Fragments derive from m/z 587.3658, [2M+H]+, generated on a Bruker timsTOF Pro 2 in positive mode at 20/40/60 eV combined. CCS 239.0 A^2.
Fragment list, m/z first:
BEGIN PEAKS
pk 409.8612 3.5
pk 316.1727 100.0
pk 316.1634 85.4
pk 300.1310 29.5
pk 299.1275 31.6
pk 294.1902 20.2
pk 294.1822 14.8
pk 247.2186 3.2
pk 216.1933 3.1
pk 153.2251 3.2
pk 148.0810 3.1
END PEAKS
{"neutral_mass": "293.1791", "formula": "C17H24FNO2", "precursor_ion": "C34H49F2N2O4+"}
